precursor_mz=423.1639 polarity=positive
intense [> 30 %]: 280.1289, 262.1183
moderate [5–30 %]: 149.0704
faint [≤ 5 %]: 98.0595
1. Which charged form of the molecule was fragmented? [M+H]+
2. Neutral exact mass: 422.1566
3. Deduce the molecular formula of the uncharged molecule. C20H21F3N4O3
4. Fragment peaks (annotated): 262.1183 C13H16N3O3+, 149.0704 C8H9N2O+
5. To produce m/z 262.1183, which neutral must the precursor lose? C7H6F3N
6. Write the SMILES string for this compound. O=C(Cn1nc(C(=O)N2CCOCC2)cc1C1CC1)Nc1cccc(C(F)(F)F)c1
7. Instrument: Orbitrap ID-X
8. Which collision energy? NCE 30%
